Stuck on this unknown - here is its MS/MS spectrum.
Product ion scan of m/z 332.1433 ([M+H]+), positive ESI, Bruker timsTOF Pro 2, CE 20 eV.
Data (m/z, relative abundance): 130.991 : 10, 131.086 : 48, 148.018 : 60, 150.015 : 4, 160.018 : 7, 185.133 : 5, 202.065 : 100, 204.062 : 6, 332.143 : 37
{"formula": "C17H21N3O2S", "smiles": "Cc1ccc2c(c1)CCC2NS(=O)(=O)c1cnn(C2CCC2)c1"}
